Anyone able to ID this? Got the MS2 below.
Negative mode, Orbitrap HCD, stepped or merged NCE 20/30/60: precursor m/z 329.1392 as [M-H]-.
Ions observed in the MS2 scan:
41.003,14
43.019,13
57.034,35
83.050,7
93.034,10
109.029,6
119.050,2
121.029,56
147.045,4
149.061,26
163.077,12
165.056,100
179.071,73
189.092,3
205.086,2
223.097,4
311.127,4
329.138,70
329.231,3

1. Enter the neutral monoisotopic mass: 330.1467
2. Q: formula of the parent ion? C19H21O5-
3. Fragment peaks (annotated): 179.071 C10H11O3-, 165.056 C9H9O3-, 121.029 C7H5O2-
4. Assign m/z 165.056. C9H9O3-
5. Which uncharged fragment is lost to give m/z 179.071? C9H10O2
6. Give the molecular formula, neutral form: C19H22O5
7. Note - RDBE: 9
8. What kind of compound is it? Phenylpropanoids and polyketides > Diarylheptanoids > Linear diarylheptanoids
9. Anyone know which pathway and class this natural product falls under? Shikimates and Phenylpropanoids / Diarylheptanoids
10. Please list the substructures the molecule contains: ketone; phenol; alcohol; benzene ring
11. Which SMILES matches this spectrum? c1cc(CCC(O)CC(=O)CCc2ccc(O)cc2)cc(O)c1O
12. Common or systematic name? (5S)-7-(3,4-dihydroxyphenyl)-5-hydroxy-1-(4-hydroxyphenyl)heptan-3-one
